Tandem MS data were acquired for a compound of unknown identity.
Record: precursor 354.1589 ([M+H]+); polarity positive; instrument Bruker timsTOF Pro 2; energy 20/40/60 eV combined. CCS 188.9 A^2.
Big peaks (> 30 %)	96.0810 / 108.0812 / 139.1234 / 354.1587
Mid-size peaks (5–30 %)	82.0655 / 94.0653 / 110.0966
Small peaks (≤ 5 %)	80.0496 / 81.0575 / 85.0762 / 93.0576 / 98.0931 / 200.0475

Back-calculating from [M+H]+, 354.1589 - 1.0073 yields a neutral mass of 353.1516 Da.
54 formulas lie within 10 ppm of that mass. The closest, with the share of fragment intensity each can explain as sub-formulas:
C13H25F2N5S2 -0.9 ppm, 99%
C15H23N5O3S -1.5 ppm, 99%
C17H24ClN3O3 +2.8 ppm, 99%
C16H24N3O4P +3.3 ppm, 99%
C18H19N5O3 +8.0 ppm, 99%
On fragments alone C17H24ClN3O3 and C18H19N5O3 are a draw. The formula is C17H24ClN3O3 (+2.8 ppm, RDBE 7).
Main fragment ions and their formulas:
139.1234 C8H15N2+, loss of C9H10ClNO3
110.0966 C7H12N+, loss of C10H13ClN2O3
108.0812 C7H10N+, loss of C10H15ClN2O3
96.0810 C6H10N+, loss of C11H15ClN2O3
82.0655 C5H8N+, loss of C12H17ClN2O3
Portions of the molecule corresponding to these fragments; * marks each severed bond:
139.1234 *CN1CC2CCN(C)C2C1
110.0966 *CC1CCN(C)C1C*
108.0812 *CC1CCN(C)C1C*
82.0655 *C1CCN(C)C1*
These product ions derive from COc1cc(OC)c(NC(=O)CN2CC3CCN(C)C3C2)cc1Cl, molecular formula C17H24ClN3O3.
A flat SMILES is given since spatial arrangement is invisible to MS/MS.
